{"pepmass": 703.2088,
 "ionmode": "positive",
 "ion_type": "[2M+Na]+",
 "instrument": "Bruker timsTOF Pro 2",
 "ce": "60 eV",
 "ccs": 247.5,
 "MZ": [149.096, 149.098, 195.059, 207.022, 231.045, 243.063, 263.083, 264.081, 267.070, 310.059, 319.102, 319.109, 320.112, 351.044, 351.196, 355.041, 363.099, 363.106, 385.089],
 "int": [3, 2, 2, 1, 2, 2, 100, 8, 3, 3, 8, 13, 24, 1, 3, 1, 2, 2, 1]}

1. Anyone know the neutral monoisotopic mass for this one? 340.1093
2. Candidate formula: C15H20N2O5S
3. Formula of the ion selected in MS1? C30H40N4NaO10S2+
4. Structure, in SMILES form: CC(C(=O)O)C(=O)N1CCCN(S(=O)(=O)c2ccccc2)CC1
